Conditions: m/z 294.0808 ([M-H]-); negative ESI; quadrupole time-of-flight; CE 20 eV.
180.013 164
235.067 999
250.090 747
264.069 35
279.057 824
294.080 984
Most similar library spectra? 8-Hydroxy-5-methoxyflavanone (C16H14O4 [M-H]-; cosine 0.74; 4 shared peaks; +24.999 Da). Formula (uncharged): C14H17NO4S. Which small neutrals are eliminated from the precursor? CH3 (a methyl radical) to 279.057, CH2O (formaldehyde) to 264.069, CO2 (carbon dioxide) to 250.090. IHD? 7. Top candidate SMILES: C1(C)(C(=O)O)CCN(C(=O)c2ccc(S(C)=O)cc2)C1.
